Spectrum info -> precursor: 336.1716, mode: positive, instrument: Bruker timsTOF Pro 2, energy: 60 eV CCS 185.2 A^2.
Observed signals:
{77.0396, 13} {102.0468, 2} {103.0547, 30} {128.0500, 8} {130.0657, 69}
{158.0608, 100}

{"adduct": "[M+H]+", "neutral_mass": "335.1634", "precursor_ion": "C20H22N3O2+", "fragments": "158.0608 C10H8NO+; 130.0657 C9H8N+; 128.0500 C9H6N+; 103.0547 C8H7+; 77.0396 C6H5+", "diagnostic_ions": "130.0657 = indolylmethyl (quinolinium); 77.0396 = phenyl", "formula": "C20H21N3O2", "rdbe": "12", "groups": "amide, phenol, aniline nitrogen, benzene ring, indole, piperazine", "smiles": "Cn1cc(C(=O)N2CCN(c3ccccc3O)CC2)c2ccccc21"}
